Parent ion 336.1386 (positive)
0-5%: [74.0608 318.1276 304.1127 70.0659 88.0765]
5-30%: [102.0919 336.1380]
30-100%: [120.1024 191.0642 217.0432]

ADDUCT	[M+H]+
CANDIDATE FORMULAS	C11H16F3N7O2 (-1.3 ppm), C16H21N3O3S (+2.9 ppm), C16H21F4NS (-5.3 ppm), C13H19F2N3O5 (+6.1 ppm), C11H21F4N3O2S (+6.8 ppm); 58 CHNOPSFCl formulas within 10 ppm
FORMULA	C16H21N3O3S
SMILES	COCCC(CO)NC(=O)Nc1ncc(-c2ccccc2C)s1
INSTRUMENT	Bruker timsTOF Pro 2
COLLISION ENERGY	20 eV
CCS	183.5
